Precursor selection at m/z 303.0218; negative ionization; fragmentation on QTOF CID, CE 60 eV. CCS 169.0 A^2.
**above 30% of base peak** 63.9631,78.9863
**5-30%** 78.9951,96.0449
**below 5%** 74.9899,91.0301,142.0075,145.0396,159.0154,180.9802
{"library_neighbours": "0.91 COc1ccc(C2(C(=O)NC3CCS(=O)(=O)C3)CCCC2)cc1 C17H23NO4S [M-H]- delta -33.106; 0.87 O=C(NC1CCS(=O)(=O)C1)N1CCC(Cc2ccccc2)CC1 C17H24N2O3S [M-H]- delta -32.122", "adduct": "[M-H]-", "formula": "C11H13ClN2O4S", "fragments": "180.9802 C7H2ClN2O2-, 96.0449 C5H6NO-, 78.9863 CH3O2S-, 63.9631 O2S-", "smiles": "COc1ncc(C(=O)NC2CCS(=O)(=O)C2)cc1Cl"}
